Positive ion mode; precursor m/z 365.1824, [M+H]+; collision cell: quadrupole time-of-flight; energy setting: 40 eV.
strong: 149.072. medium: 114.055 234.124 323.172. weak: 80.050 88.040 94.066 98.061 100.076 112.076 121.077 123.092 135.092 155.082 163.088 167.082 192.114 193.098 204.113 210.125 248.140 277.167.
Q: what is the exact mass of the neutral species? 364.1747
MolecularFormula: C17H24N4O5
Suggested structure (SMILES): CC(=O)N(CC(=O)O)CC1CN(C(=O)c2cc(C3CC3)n(C)n2)CCO1
Library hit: 2-(N-{[4-(5-cyclopropyl-1-methyl-1H-pyrazole-3-carbonyl)morpholin-2-yl]methyl}acetamido)acetic acid
